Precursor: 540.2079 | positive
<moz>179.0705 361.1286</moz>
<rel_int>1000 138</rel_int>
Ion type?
[M+NH4]+
Formulas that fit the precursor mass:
C25H30O12 (+0.7 ppm), C29H34Cl2F2S (+2.8 ppm), C33H22F4N2 (+4.1 ppm); 243 CHNOPSFCl formulas within 5 ppm
Which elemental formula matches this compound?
C25H30O12
Groups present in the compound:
ester, alcohol, methoxy, glycoside, benzene ring
Proposed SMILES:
COC(=O)c1c(C)cc(OC(=O)c2c(C)cc(OC)cc2OC)cc1OC1OC(CO)C(O)C(O)C1O
Instrument:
Orbitrap ID-X
Which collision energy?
15% (normalized)
